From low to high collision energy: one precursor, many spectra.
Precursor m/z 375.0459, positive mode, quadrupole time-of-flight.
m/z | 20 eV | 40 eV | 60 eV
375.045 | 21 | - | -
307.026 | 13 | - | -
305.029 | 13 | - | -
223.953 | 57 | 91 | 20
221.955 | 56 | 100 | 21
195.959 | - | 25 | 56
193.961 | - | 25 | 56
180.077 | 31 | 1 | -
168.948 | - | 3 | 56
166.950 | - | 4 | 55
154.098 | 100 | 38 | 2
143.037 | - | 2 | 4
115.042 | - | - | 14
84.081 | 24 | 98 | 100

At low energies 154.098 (C7H12N3O+) dominates the spectrum; 84.081 (C5H10N+) does so at high energies.
1. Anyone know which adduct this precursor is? [M+H]+
2. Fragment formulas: 305.029 C14H14BrN2O+; 221.955 C9H5BrNO+; 193.961 C8H5BrN+; 180.077 C8H10N3O2+; 154.098 C7H12N3O+; 115.042 C8H5N+; 84.081 C5H10N+
3. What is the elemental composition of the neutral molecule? C16H15BrN4O2
4. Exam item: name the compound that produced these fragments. 3-bromo-2-[2-(1,2,4-oxadiazol-3-yl)piperidine-1-carbonyl]-1H-indole
5. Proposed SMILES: O=C(c1[nH]c2ccccc2c1Br)N1CCCCC1c1ncon1
